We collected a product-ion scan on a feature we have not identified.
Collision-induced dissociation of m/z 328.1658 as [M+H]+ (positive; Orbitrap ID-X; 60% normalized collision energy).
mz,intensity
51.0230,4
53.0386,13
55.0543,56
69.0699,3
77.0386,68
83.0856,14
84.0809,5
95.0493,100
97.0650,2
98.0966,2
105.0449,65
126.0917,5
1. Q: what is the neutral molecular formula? C18H21N3O3
2. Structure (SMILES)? COc1cc(=O)n(-c2ccccc2)nc1C(=O)N1CCC(C)CC1
